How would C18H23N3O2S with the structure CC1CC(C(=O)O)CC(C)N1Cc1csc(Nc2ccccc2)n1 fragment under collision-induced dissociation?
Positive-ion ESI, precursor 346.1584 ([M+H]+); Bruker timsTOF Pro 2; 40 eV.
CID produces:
peaks = {145.0765: 7, 149.0168: 5, 150.0244: 3, 156.0690: 4, 158.1181: 4, 162.0382: 4, 189.0487: 100, 191.0450: 5}
